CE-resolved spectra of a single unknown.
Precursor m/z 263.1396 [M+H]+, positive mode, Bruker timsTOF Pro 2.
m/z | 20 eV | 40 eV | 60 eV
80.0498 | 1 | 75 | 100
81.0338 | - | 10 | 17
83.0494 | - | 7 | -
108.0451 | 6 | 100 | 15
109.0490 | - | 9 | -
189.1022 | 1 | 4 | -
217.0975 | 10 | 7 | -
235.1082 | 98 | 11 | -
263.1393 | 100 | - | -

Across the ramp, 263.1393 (C14H19N2O3+) is the base peak at the low end and 80.0498 (C5H6N+) at the high end.
Q: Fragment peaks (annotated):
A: 235.1082 C12H15N2O3+, 108.0451 C6H6NO+, 81.0338 C5H5O+, 80.0498 C5H6N+
Q: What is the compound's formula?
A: C14H18N2O3
Q: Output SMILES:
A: CCOc1cccc(CN2C(=O)C(C)C(C)C2=O)n1
